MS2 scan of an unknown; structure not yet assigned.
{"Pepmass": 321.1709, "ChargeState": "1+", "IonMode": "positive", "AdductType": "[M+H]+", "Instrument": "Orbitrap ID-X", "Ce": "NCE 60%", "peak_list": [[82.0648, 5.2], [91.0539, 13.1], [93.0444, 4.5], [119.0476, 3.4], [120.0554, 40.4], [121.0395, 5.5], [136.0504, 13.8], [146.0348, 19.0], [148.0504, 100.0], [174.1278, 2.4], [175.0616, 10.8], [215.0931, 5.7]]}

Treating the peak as [M+H]+ leaves a neutral of 321.1709 - 1.0073 = 320.1636 Da.
Only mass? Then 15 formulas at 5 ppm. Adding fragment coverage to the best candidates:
C19H20N4O -0.3 ppm, 100%
C9H18F2N10O +1.0 ppm, 42%
C11H22ClFN8 -1.2 ppm, 73%
C14H20F4N4 +3.8 ppm, 31%
C16H21FN4O2 -3.8 ppm, 100%
Tied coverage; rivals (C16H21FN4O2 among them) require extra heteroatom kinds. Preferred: C19H20N4O, -0.3 ppm, RDBE 12.
Fragment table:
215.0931 C11H11N4O+, loss of C8H10
175.0616 C8H7N4O+, loss of C11H14
148.0504 C7H6N3O+, loss of C12H15N
146.0348 C7H4N3O+, loss of C12H17N
120.0554 C6H6N3+, loss of C13H15NO
91.0539 C7H7+, loss of C12H14N4O; benzyl/tropylium
82.0648 C5H8N+, loss of C14H13N3O
Suggested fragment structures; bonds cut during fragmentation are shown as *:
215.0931 *CN(CC(*)C)C(=O)c1cnc2nc[nH]c2c1
148.0504 *C(=O)c1cnc2nc[nH]c2c1
146.0348 *C(=O)c1cnc2nc[nH]c2c1
120.0554 *c1cnc2nc[nH]c2c1
We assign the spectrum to 1-{3H-imidazo[4,5-b]pyridine-6-carbonyl}-3-methyl-4-phenylpiperidine, formula C19H20N4O, SMILES CC1CN(C(=O)c2cnc3nc[nH]c3c2)CCC1c1ccccc1.
